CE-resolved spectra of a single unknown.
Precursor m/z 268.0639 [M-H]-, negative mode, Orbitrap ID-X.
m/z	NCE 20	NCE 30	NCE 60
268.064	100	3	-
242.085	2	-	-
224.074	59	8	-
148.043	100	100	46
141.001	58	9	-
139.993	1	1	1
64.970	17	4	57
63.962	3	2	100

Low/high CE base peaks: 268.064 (C12H14NO4S-) / 63.962 (O2S-).
{"fragments": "224.074 C11H14NO2S-; 148.043 C5H10NO2S-; 141.001 C6H5O2S-; 64.970 HO2S-; 63.962 O2S-", "formula": "C12H15NO4S", "smiles": "O=C(O)c1cccc(S(=O)(=O)N2CCCCC2)c1"}
